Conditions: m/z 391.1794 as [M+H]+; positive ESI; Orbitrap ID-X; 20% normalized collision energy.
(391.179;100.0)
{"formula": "C19H26N4O3S"}
